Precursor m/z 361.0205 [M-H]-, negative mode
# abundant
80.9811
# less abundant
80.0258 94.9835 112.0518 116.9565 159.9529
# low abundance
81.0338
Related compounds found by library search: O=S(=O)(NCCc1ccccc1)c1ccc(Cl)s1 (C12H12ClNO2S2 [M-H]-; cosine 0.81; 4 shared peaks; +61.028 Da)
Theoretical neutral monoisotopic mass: 362.0274
From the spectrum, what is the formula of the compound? C12H15ClN4O3S2
Determine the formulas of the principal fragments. 159.9529 C4H2NO2S2-, 116.9565 C4H2ClS-, 112.0518 C4H6N3O-, 80.9811 C4HS-, 80.0258 C3H2N3-
Annotated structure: COCc1nc2n(n1)CCCC2NS(=O)(=O)c1ccc(Cl)s1
Instrument: Bruker timsTOF Pro 2
Which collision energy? 60 eV
Collision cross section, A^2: 178.1
